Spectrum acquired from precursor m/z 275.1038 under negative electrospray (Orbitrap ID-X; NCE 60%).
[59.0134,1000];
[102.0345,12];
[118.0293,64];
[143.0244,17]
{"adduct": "[M-H]-", "candidate_formulas": "C14H16N2O4 (+0.3 ppm), C12H18F2N2OS (+1.0 ppm), C14H22ClFS (-1.5 ppm), C11H17FN2O5 (-3.9 ppm); 13 CHNOPSFCl formulas within 5 ppm", "formula": "C14H16N2O4", "class": "Organoheterocyclic compounds > Benzopyrans > 1-benzopyrans", "smiles": "CC(=O)N(O)C1c2cc(C#N)ccc2OC(C)(C)C1O"}
